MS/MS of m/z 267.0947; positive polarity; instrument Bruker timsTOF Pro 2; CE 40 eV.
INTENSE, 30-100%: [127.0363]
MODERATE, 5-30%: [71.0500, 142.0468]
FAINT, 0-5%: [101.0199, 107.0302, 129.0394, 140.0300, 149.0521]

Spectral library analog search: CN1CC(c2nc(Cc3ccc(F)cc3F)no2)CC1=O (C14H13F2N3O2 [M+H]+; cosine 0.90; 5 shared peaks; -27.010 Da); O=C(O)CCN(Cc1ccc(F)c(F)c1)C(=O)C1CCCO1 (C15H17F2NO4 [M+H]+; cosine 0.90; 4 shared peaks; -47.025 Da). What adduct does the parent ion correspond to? [M+H]+. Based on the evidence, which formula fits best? C13H12F2N2O2. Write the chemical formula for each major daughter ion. 127.0363 C7H5F2+; 71.0500 C4H7O+. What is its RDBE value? 8. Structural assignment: Fc1cccc(F)c1Cc1noc(C2CCCO2)n1.
